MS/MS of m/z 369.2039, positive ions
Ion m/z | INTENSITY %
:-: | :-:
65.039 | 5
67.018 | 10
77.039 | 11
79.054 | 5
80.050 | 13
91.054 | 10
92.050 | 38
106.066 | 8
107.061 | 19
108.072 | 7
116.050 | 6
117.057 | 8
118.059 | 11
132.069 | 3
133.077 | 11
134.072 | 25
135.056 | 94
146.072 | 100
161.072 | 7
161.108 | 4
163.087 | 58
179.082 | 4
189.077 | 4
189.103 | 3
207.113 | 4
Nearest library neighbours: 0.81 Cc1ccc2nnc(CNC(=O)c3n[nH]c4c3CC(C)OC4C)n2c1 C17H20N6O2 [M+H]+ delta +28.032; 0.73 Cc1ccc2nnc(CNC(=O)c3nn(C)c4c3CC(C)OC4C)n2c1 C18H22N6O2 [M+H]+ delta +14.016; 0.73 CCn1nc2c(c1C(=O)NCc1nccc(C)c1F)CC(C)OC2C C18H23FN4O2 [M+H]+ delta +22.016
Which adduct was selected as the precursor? [M+H]+
What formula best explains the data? C19H24N6O2
What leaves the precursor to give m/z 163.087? C10H14N4O
Degree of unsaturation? 11
Output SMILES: C(NC(=O)c1c2c(nn1CC)C(C)OC(C)C2)c1nnc2ccc(C)cn12
MS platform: Bruker timsTOF Pro 2
Collision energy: 60 eV
Collision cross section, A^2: 197.0
